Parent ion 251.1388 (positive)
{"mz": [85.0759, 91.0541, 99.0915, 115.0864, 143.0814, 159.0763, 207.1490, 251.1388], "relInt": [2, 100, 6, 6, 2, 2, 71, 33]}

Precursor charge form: [M+H]+. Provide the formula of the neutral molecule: C13H18N2O3. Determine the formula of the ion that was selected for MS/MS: C13H19N2O3+. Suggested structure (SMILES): N1(C(=O)OCc2ccccc2)CCNCC1CO. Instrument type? Orbitrap ID-X. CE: 15% (normalized).
